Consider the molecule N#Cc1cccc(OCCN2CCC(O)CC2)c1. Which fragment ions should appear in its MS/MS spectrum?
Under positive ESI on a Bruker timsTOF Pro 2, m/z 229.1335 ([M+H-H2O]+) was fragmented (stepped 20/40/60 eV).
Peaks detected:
75.0239 3% C6H3+ | 82.0652 4% C5H8N+ | 83.0728 20% C5H9N+
89.0382 4% C7H5+ | 91.0537 4% C7H7+ | 96.0799 4% C6H10N+
102.0349 5% C7H4N+ | 110.0939 2% | 111.1046 19% C7H13N+
116.0494 2% C8H6N+ | 117.0576 3% C8H7N+ | 175.0869 4% C10H11N2O+
229.1350 100% C14H17N2O+
